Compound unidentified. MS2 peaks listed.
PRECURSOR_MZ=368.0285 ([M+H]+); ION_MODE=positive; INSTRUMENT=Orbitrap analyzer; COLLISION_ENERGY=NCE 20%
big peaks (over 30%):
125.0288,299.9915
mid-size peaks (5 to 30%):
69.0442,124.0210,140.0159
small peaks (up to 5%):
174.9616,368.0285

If [M+H]+ is correct, the neutral compound is 368.0285 - 1.0073 = 367.0212 Da.
Taking C15H14ClN3O2S2 from the 79 candidates at 5 ppm (-1.0 ppm error, RDBE 10).
Explaining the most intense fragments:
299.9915 C12H11ClNO2S2+, loss of C3H4N2
140.0159 C6H6NOS+, loss of C9H9ClN2OS
125.0288 C6H7NS+, loss of C9H8ClN2O2S
124.0210 C6H6NS+, loss of C9H9ClN2O2S
69.0442 C3H5N2+, loss of C12H10ClNO2S2
Fragmentation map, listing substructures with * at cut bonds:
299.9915 *C(CNS(=O)(=O)c1ccccc1Cl)c1ccsc1
125.0288 *NCC(*)c1ccsc1
124.0210 *NCC(*)c1ccsc1
69.0442 *n1cccn1
These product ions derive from O=S(=O)(NCC(c1ccsc1)n1cccn1)c1ccccc1Cl, molecular formula C15H14ClN3O2S2.
Closely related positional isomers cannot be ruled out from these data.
